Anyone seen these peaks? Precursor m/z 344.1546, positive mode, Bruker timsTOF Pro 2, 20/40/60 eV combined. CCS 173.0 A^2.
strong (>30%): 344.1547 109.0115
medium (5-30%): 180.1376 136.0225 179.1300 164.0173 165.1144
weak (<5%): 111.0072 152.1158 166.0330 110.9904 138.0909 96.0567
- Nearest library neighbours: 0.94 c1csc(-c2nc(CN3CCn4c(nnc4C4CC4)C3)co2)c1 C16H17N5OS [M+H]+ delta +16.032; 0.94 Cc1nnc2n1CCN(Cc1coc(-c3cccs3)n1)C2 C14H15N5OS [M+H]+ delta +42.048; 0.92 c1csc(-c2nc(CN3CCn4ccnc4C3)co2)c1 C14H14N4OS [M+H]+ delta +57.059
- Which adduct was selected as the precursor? [M+H]+
- Formulas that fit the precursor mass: C17H21N5OS (+1.9 ppm), C15H26N3O2PS (-2.9 ppm), C16H26ClN3OS (-3.5 ppm), C11H23F2N5O3S (-4.8 ppm), C18H22N3O2P (+6.9 ppm); 48 CHNOPSFCl formulas within 10 ppm
- Formula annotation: C17H21N5OS
- Parent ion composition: C17H22N5OS+
- Give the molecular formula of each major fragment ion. 179.1300 C9H15N4+, 165.1144 C8H13N4+, 164.0173 C8H6NOS+, 136.0225 C7H6NS+
- Groups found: tertiary amine; thiophene
- What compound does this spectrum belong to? 4-({3-tert-butyl-5H,6H,7H,8H-[1,2,4]triazolo[4,3-a]pyrazin-7-yl}methyl)-2-(thiophen-2-yl)-1,3-oxazole
- Translate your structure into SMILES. CC(C)(C)c1nnc2n1CCN(Cc1coc(-c3cccs3)n1)C2
